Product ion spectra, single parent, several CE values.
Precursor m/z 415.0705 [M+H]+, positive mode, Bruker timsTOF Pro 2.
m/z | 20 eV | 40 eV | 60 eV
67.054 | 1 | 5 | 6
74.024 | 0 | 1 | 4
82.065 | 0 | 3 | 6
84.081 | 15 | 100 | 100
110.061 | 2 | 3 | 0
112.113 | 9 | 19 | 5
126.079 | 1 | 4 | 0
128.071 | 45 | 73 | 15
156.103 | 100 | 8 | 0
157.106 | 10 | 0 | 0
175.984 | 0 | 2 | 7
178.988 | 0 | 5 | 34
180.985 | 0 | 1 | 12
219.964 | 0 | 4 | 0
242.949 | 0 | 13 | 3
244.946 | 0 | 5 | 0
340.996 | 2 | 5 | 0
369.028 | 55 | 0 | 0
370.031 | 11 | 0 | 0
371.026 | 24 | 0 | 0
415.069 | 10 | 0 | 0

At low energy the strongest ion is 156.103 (C8H14NO2+), but at high energy 84.081 (C5H10N+) outgrows it.
FORMULA: C15H18ClF3N2O4S
SMILES: CCOC(=O)N1CCC(NS(=O)(=O)c2ccc(Cl)cc2C(F)(F)F)CC1
